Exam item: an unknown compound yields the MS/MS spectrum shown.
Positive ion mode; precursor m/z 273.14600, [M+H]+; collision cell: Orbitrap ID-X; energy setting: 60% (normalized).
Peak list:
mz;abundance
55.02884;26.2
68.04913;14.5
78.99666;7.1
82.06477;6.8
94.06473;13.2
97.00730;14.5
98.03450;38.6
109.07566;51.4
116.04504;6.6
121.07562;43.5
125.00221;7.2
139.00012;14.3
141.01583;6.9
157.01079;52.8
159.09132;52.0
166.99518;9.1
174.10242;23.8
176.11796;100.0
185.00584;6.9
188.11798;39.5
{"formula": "C13H16N6O", "groups": "aniline nitrogen, pyrimidine", "smiles": "O=c1[nH]nc(CNc2nc(C3CC3)nc3c2CCC3)[nH]1"}
